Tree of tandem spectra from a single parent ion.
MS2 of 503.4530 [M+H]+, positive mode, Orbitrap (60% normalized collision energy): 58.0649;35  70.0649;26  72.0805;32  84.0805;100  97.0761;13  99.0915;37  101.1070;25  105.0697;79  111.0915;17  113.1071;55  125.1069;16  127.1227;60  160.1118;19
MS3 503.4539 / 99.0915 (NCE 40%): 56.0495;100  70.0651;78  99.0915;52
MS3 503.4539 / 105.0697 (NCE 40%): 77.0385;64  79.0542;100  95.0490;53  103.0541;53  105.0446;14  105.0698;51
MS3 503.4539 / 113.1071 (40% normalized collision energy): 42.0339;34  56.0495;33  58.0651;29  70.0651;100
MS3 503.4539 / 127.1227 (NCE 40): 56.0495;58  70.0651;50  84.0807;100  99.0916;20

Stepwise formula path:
C28H55N8+, minus C20H46N8 gives C8H9+
FORMULA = C28H54N8
SMILES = c1cc(CN2CCCNCCNCCCNCC2)ccc1CN1CCCNCCNCCCNCC1
NAME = Plerixafor
